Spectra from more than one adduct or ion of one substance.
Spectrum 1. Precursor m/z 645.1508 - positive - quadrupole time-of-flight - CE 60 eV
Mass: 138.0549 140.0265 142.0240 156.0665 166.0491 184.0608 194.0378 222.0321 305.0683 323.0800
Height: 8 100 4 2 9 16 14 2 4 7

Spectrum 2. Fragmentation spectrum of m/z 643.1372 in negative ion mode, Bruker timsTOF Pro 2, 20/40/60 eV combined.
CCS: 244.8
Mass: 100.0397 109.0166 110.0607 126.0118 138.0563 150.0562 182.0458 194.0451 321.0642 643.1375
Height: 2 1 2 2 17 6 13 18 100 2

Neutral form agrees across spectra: 322.0718 from 645.1508 as [2M+H]+, 322.0722 from 643.1372 as [2M-H]-.
formula	C15H15ClN2O4
fragments	from the [2M+H]+ precursor, 194.0378 C10H9ClNO+; 184.0608 C8H10NO4+; 166.0491 C8H8NO3+; 140.0265 C7H7ClN+; 138.0549 C7H8NO2+
smiles	O=C(NC1(C(=O)O)CC1)C1CC(=O)N(c2ccc(Cl)cc2)C1
